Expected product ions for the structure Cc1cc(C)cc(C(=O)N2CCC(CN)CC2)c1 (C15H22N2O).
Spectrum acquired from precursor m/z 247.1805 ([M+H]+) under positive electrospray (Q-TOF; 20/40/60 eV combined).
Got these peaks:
133.065 ... 100%, 105.070 ... 56%, 77.038 ... 24%, 79.054 ... 18%, 247.181 ... 16%, 103.055 ... 15%, 98.097 ... 4%
Ion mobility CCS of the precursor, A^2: 162.2
